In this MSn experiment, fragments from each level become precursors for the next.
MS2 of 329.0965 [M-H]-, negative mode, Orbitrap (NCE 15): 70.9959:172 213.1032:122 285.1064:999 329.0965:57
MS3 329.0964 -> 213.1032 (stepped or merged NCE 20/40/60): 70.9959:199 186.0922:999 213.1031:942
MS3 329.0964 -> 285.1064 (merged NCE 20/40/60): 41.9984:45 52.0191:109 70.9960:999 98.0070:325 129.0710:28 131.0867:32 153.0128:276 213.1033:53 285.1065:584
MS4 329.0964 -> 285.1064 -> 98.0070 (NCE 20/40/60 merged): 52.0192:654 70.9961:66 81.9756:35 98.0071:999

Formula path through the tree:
C17H17N2O3S- -(CO2)-> C16H17N2OS- -(C12H13NO)-> C4H4NS-
{"formula": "C17H18N2O3S", "smiles": "Cc1nc(CNC(=O)C2CCCc3ccccc32)sc1C(=O)O"}
